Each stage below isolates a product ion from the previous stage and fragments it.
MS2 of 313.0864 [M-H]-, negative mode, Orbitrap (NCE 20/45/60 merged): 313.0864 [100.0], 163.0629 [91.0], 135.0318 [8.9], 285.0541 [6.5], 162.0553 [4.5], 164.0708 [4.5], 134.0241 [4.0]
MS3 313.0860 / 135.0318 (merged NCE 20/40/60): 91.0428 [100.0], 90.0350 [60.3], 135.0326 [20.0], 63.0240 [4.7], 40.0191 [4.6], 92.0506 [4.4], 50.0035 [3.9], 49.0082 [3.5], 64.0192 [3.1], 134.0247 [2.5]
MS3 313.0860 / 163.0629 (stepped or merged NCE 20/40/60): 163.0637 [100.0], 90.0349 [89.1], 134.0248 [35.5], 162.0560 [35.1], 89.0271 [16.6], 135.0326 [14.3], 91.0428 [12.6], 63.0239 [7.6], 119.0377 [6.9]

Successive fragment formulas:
C13H17N2O5S-, minus C6H12NO3S gives C7H5NO2-
C13H17N2O5S-, minus C4H8NO3S gives C9H9NO2-
- Give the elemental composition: C13H18N2O5S
- Top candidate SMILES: c1cc(C(=O)OCC)ccc1NS(=O)(=O)N1CCOCC1
